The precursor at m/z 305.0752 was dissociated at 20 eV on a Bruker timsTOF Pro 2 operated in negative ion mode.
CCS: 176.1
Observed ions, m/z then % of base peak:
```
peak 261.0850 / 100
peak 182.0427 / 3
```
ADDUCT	[M-H]-
NEUTRAL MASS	306.0816
FORMULA	C15H12F2N2O3
SMILES	CC(NC(=O)c1cccc(C(=O)O)n1)c1ccc(F)c(F)c1
